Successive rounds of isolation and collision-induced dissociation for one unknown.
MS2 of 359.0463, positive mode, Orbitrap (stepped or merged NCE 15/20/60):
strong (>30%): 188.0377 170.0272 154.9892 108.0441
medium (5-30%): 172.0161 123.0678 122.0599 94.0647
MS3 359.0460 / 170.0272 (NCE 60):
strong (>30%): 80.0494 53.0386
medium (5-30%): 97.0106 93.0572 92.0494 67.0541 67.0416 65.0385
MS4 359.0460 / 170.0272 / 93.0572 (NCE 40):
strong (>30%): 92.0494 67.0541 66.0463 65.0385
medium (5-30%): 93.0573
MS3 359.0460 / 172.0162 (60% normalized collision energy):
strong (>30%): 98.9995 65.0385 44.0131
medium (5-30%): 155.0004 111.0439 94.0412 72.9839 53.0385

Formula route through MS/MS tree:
C14H16ClN2O5S+, minus C7H8ClNO3 gives C7H8NO2S+, minus CHO2S gives C6H7N+
C14H16ClN2O5S+, minus C7H9NO3S gives C7H7ClNO2+
adduct	[M+H]+
formula	C14H15ClN2O5S
smiles	NC(=O)C1CCS(=O)(=O)C12CN(C(=O)c1ccc(Cl)c(O)c1)C2
